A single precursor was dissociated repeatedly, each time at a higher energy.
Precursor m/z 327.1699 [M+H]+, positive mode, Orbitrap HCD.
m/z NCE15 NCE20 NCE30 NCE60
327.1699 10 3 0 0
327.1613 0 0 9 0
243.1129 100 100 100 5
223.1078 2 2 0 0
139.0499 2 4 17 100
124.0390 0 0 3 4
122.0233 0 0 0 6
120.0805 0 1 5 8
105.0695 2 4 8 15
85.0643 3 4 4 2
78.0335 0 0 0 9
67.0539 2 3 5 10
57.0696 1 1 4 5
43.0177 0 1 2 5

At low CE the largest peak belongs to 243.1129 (C14H15N2O2+); by high CE, 139.0499 (C6H7N2O2+) is largest.
1. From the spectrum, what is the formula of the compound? C19H22N2O3
2. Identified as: 6-(oxan-4-yloxy)-N-(1-phenylethyl)pyridine-3-carboxamide
3. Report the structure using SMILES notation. CC(NC(=O)c1ccc(OC2CCOCC2)nc1)c1ccccc1
